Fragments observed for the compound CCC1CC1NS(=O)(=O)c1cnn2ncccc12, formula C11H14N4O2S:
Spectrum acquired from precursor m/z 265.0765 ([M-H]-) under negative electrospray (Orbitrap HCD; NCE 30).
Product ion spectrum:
Intense: [118.0407 [C6H4N3-]]
Moderate: [265.0760 [C11H13N4O2S-], 208.0054 [C7H4N4O2S-], 182.0024 [C6H4N3O2S-]]
Faint: [238.0652 [C10H12N3O2S-], 117.0328 [C6H3N3-], 89.0267, 64.9698 [HO2S-]]
